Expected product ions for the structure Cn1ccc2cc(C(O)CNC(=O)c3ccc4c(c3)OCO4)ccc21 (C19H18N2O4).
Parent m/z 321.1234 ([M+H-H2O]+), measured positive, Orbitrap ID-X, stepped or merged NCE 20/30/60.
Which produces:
149.023 100.0 "C8H5O3+"
321.123 9.4 "C19H17N2O3+"
121.028 8.5 "C7H5O2+"
65.038 5.7 "C5H5+"
139.039 3.5
304.097 2.6 "C19H14NO3+"
